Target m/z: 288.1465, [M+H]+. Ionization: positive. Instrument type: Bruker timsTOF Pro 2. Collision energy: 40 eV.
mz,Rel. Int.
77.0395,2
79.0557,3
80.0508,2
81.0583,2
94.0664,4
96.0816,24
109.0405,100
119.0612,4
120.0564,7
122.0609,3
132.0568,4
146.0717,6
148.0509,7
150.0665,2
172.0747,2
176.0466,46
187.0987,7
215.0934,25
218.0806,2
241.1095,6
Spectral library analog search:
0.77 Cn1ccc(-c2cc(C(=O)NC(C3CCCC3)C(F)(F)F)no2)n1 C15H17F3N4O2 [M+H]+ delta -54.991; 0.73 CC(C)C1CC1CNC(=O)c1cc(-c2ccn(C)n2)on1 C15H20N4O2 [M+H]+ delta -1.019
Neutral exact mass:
287.1382
Which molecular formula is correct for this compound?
C14H17N5O2
Exercise: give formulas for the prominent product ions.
215.0934 C11H11N4O+; 187.0987 C10H11N4+; 176.0466 C8H6N3O2+; 109.0405 C5H5N2O+; 96.0816 C6H10N+
Enter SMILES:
Cn1ccc(-c2cc(C(=O)NC3CC4(C3)CC4N)no2)n1
Name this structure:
N-{1-aminospiro[2.3]hexan-5-yl}-5-(1-methyl-1H-pyrazol-3-yl)-1,2-oxazole-3-carboxamide
